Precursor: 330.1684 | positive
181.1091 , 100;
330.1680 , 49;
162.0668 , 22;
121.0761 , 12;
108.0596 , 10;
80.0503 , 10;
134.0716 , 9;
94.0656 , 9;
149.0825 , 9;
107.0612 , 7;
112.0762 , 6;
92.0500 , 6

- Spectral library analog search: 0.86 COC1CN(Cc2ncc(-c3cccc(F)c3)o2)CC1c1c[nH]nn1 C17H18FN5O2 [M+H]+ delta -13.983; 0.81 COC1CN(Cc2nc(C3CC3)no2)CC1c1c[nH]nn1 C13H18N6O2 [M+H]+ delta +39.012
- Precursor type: [M+H]+
- Which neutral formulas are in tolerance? C10H22F3N7S (+0.5 ppm), C17H22F3NO2 (+2.6 ppm), C15H19N7O2 (+3.3 ppm), C11H25ClFN5O3 (-5.7 ppm); 38 CHNOPSFCl formulas within 10 ppm
- Formula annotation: C15H19N7O2
- Determine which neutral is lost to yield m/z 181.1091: C7H7N3O
- What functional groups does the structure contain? methoxy; tertiary amine; pyrrolidine; pyrazole
- Structure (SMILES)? COC1CN(Cc2cc(-c3cnn(C)c3)no2)CC1c1c[nH]nn1
- MS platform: Bruker timsTOF Pro 2
- CE: stepped 20/40/60 eV
